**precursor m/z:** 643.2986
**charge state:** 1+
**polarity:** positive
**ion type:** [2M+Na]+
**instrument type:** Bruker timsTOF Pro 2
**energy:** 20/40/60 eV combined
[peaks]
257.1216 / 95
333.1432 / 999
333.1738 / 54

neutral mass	310.1542
formula	C16H18N6O
fragments	333.1432 C16H18N6NaO+
